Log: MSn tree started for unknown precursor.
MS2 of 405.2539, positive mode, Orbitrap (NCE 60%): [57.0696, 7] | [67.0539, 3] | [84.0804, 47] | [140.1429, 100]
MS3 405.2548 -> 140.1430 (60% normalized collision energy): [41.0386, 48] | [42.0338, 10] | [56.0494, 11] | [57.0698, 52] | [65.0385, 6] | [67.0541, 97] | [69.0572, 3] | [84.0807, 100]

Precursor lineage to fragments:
C26H33N2O2+ -(C17H15NO2)-> C9H18N+
- Adduct: [M+H]+
- Molecular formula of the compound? C26H32N2O2
- What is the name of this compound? EiM08-30860
- Candidate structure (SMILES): CC(C)CN1C(=O)c2ccccc2C(C(=O)NCCc2ccccc2)C12CCCC2
